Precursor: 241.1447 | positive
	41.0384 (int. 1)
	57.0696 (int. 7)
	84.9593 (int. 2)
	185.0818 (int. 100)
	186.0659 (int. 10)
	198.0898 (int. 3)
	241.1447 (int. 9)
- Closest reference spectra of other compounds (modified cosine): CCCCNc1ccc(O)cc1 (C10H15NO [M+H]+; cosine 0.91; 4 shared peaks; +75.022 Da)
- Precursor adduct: [M+H]+
- Mass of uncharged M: 240.1375
- State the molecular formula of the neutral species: C14H16N4
- Motif-indicating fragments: 57.0696 = butyl cation
- What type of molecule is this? Organoheterocyclic compounds > Quinolines and derivatives > Imidazoquinolines
- What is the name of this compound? Imiquimod
- Putative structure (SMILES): CC(C)Cn1cnc2c(N)nc3ccccc3c21
- MS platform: Orbitrap ID-X
- CE: 45% (normalized)
